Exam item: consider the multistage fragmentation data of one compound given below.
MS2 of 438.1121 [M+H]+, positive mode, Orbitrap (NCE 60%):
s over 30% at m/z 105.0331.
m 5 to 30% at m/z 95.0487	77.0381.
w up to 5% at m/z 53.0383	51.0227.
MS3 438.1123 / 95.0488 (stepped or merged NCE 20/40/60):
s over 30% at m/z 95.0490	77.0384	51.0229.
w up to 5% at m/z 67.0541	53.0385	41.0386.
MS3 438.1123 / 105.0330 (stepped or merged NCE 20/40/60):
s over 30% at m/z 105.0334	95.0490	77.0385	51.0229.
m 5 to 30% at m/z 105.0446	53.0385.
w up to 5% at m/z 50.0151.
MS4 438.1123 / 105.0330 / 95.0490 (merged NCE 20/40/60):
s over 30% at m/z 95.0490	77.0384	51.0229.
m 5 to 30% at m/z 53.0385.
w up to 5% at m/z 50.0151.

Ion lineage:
C22H20N3O5S+, minus C15H15N3O4S gives C7H5O+
1. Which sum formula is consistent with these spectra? C22H19N3O5S
2. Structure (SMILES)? COc1cc(NC2=NS(=O)(=O)c3ccccc32)c(OC)cc1NC(=O)c1ccccc1
